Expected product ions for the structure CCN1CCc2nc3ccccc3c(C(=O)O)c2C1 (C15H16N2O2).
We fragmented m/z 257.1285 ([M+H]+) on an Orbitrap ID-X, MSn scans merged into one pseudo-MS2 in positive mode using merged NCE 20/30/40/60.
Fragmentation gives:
200.070:100 172.076:60 257.128:53 144.081:37 58.065:29 143.073:17 128.049:9 170.096:9
